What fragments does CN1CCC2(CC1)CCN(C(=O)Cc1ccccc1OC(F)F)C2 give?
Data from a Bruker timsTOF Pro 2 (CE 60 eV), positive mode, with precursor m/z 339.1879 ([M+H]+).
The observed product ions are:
82.0657=0.13 83.0302=0.09 89.0395=0.05 91.0548=0.17 94.0657=0.06 95.0863=0.06 96.0817=0.24 108.0820=0.09 109.0457=1.00 110.0975=0.32 112.1130=0.17 124.1131=0.09 138.1290=0.13 145.0294=0.21 146.0613=0.05 153.1399=0.25 157.0473=0.16 165.1393=0.06 174.0567=0.06 181.1336=0.06
CCS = 178.4
